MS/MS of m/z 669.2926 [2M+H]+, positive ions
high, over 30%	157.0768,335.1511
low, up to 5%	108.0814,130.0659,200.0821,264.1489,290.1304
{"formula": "C19H18N4O2", "name": "N-(3-methylphenyl)-N'-{[3-(1H-pyrazol-1-yl)phenyl]methyl}ethanediamide", "smiles": "Cc1cccc(NC(=O)C(=O)NCc2cccc(-n3cccn3)c2)c1", "instrument": "Bruker timsTOF Pro 2", "collision_energy": "20/40/60 eV combined", "ccs": "239.7"}
